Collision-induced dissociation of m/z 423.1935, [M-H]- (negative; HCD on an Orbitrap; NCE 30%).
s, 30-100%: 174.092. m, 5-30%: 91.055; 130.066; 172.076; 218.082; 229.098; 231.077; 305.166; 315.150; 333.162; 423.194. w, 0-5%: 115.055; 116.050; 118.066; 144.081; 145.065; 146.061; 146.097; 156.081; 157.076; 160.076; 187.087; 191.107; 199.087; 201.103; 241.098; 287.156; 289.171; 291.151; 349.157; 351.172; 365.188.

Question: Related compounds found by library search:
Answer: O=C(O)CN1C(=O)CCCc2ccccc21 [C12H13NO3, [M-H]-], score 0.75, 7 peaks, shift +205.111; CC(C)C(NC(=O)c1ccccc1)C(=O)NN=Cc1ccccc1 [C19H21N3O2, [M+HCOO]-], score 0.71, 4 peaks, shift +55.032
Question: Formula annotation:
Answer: C24H28N2O5
Question: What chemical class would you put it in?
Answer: Organic acids and derivatives > Carboxylic acids and derivatives > Amino acids, peptides, and analogues
Question: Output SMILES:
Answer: CCOC(=O)C(CCc1ccccc1)NC1CCc2ccccc2N(CC(=O)O)C1=O
Question: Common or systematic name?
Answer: benazepril
